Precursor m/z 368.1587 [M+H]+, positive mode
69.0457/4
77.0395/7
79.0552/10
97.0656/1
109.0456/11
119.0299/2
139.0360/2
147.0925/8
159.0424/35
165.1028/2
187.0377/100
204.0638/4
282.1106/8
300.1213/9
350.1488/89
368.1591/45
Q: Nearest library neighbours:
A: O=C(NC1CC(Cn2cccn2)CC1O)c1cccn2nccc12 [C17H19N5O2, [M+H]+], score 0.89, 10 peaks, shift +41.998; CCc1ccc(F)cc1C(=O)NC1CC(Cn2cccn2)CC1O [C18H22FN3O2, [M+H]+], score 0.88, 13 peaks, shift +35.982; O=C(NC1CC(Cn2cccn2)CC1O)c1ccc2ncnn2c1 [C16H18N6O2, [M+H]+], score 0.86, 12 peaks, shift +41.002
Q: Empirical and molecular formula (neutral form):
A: C18H20F3N3O2
Q: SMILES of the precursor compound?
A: Cc1ccc(C(=O)NC2CC(Cn3cccn3)CC2O)cc1C(F)(F)F
Q: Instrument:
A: Bruker timsTOF Pro 2
Q: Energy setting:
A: stepped 20/40/60 eV
Q: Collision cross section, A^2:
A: 186.4
